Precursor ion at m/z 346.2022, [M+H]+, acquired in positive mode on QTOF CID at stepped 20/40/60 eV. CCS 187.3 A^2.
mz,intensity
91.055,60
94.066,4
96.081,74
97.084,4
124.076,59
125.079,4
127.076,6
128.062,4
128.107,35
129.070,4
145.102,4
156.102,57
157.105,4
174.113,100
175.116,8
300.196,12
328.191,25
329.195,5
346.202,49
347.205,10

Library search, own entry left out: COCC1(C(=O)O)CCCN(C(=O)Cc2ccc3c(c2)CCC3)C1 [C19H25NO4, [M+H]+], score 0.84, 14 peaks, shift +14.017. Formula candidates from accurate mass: C17H28FNO5 (-0.7 ppm), C20H27NO4 (+2.7 ppm), C10H26ClF2N9 (-5.4 ppm), C17H31NO4S (-7.1 ppm); 28 CHNOPSFCl formulas within 10 ppm. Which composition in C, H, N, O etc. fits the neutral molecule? C20H27NO4. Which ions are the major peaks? 174.113 C8H16NO3+, 156.102 C8H14NO2+, 124.076 C7H10NO+, 96.081 C6H10N+, 91.055 C7H7+. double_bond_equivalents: 8. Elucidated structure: COCC1(C(=O)O)CCCN(C(=O)CC2CC(c3ccccc3)C2)C1.
